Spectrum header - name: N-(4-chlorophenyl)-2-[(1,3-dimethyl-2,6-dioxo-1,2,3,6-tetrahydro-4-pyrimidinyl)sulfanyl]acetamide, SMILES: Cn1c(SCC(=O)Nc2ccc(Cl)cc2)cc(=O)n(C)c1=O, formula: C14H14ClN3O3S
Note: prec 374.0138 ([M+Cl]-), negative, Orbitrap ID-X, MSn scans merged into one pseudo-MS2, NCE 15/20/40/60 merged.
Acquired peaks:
medium (5 to 30%): [56.9803 [C2HS-] 114.0015 139.0508 [C6H7N2O2-] 150.0113 [C8H5ClN-] 154.0621 155.0460 185.0387 [C7H9N2O2S-] 264.0542]
large (over 30%): [171.0230 [C6H7N2O2S-] 338.0369 [C14H13ClN3O3S-]]
